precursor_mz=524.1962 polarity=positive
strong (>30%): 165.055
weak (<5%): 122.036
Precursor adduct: [M+NH4]+
Molecule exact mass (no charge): 506.1636
Molecular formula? C21H30O14
Please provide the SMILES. COc1cc(O)cc(C)c1C(=O)OC1C(CO)OC(OC2C(O)C(O)C(O)C(O)C2O)C(O)C1O
Instrument: Orbitrap ID-X
CE: NCE 60
